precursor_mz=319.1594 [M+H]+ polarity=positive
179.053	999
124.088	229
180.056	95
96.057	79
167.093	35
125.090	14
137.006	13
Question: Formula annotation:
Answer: C16H22N4OS
Question: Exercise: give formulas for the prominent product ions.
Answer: 179.053 C10H11OS+, 124.088 C6H10N3+, 96.057 C4H6N3+
Question: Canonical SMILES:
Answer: CCn1cnnc1CCNC(=O)c1cc2c(s1)CCC(C)C2
Question: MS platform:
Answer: Bruker timsTOF Pro 2
Question: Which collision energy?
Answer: 40 eV
Question: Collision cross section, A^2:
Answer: 183.4
